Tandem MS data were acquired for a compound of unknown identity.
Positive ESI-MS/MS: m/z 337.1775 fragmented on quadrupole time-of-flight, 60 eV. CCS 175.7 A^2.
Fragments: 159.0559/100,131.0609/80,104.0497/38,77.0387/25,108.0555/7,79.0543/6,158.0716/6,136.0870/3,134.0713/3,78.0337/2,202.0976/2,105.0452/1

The [M+H]+ assignment implies a neutral mass of 337.1775 - 1.0073 = 336.1702 Da.
Of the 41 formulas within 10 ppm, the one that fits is C18H20N6O (+1.1 ppm, RDBE 12).
Product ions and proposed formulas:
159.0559 C9H7N2O+, loss of C9H14N4
158.0716 C9H8N3+, loss of C9H13N3O
136.0870 C7H10N3+, loss of C11H11N3O
131.0609 C8H7N2+, loss of C10H14N4O
108.0555 C5H6N3+, loss of C13H15N3O
Bond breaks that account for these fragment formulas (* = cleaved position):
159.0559 *C(=O)c1cn2ccc(C)cc2n1
131.0609 *c1cn2ccc(C)cc2n1
Match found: C18H20N6O / c1c(C(=O)N2CCCN(c3cccnn3)CC2)nc2cc(C)ccn12
